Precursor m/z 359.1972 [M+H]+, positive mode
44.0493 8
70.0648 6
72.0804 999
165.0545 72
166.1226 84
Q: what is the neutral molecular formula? C20H26N2O4. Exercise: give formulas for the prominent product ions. 166.1226 C10H16NO+, 165.0545 C9H9O3+, 72.0804 C4H10N+. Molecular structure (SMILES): COc1ccc(C(=O)NCc2ccc(OCCN(C)C)cc2)cc1OC. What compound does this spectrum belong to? Itopride. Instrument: Orbitrap ID-X. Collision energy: 30% (normalized).
